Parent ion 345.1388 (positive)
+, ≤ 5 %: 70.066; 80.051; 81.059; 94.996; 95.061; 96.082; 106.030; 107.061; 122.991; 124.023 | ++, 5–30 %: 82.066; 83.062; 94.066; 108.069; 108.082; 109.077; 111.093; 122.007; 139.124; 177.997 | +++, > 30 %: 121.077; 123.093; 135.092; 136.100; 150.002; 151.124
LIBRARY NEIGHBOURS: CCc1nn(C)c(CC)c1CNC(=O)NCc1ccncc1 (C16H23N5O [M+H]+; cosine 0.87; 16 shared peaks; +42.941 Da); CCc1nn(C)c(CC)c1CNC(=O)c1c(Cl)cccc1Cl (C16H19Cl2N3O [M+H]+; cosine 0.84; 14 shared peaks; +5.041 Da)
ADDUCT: [M+H]+
FORMULA: C17H20N4O2S
FRAGMENTS: 177.997 C8H4NO2S+; 151.124 C9H15N2+; 150.002 C7H4NOS+; 136.100 C8H12N2+; 135.092 C8H11N2+; 123.093 C7H11N2+; 121.077 C7H9N2+; 111.093 C6H11N2+
SMILES: CCc1nn(C)c(CC)c1CNC(=O)c1cnc(-c2ccco2)s1
NAME: N-[(3,5-diethyl-1-methyl-1H-pyrazol-4-yl)methyl]-2-(furan-2-yl)-1,3-thiazole-5-carboxamide
INSTRUMENT: Bruker timsTOF Pro 2
COLLISION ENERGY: 60 eV
CCS: 188.6
